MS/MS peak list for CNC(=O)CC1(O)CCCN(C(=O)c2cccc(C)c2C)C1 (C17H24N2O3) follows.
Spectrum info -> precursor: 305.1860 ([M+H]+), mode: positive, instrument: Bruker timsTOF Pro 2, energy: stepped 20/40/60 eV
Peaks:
133.0658	100
105.0709	52
155.1189	23
305.1871	18
287.1762	11
79.0556	9
77.0399	8
96.0821	8
103.0552	8
Collision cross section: 170.7
